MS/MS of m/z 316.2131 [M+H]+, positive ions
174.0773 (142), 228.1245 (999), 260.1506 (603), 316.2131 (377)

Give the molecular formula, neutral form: C17H25N5O. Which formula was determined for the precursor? C17H26N5O+. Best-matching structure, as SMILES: COC1CCN(c2nnc(-c3ccccn3)n2CC(C)C)CC1. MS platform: Orbitrap ID-X. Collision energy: NCE 30.
